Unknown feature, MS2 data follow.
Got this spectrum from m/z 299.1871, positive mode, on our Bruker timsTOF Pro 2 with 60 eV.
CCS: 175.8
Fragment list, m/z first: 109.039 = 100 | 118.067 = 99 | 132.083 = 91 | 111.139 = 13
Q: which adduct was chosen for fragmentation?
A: [M+H]+
Q: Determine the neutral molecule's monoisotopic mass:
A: 298.1794
Q: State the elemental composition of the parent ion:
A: C17H23N4O+
Q: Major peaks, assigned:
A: 132.083 C9H10N+, 118.067 C8H8N+, 109.039 C5H5N2O+
Q: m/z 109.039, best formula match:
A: C5H5N2O+
Q: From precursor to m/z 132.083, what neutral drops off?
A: C8H13N3O
Q: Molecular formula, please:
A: C17H22N4O
Q: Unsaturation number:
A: 9
Q: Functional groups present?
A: amide, aniline nitrogen, benzene ring, piperazine, pyrazole
Q: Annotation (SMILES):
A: O=C(c1cn[nH]c1C)N1CCN(c2cccc(C)c2C)CC1
Q: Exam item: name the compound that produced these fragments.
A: 1-(2,3-dimethylphenyl)-4-(5-methyl-1H-pyrazole-4-carbonyl)piperazine
